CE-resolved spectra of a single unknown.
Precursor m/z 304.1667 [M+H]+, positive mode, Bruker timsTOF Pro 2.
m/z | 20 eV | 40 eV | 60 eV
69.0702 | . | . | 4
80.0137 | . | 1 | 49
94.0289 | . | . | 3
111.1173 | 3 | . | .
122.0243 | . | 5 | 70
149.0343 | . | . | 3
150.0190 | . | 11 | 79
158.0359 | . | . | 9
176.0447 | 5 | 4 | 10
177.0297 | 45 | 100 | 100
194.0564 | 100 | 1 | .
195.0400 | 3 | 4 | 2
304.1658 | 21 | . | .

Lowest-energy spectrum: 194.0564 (C8H8N3O3+) on top. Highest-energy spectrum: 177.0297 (C8H5N2O3+) on top.
FORMULA: C16H21N3O3
SMILES: Cc1oc2nc[nH]c(=O)c2c1C(=O)NC1CCCCCCC1
